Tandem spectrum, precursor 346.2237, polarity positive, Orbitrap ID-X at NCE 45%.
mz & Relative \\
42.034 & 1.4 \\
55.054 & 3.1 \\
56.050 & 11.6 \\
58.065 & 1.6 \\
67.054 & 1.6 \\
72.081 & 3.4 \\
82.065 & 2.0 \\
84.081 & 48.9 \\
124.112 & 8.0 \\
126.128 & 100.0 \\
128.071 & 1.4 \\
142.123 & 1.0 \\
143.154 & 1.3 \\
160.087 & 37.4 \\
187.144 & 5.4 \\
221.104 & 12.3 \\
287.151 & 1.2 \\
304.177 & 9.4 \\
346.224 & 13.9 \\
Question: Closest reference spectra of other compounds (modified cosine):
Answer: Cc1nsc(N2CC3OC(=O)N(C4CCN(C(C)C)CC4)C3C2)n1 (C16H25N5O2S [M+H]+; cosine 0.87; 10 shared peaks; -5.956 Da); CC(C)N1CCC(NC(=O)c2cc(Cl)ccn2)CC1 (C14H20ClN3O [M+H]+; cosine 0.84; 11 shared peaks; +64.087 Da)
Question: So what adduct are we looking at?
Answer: [M+H]+
Question: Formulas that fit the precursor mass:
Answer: C18H27N5O2 (-0.1 ppm), C18H35NOS2 (+1.2 ppm), C15H31ClF3N3 (+1.6 ppm), C15H28FN5O3 (-3.5 ppm), C13H27F4N5O (+3.6 ppm); 11 CHNOPSFCl formulas within 5 ppm
Question: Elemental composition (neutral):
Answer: C18H27N5O2
Question: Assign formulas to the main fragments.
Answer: 304.177 C15H22N5O2+, 221.104 C10H13N4O2+, 187.144 C9H19N2O2+, 160.087 C9H10N3+, 126.128 C8H16N+, 124.112 C8H14N+, 84.081 C5H10N+, 56.050 C3H6N+
Question: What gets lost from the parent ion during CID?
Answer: C3H6 (propene) to 304.177
Question: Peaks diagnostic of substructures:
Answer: 84.081 = tetrahydropyridinium (piperidine type)
Question: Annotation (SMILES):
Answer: Cc1cc(N2CC3OC(=O)N(C4CCN(C(C)C)CC4)C3C2)ncn1
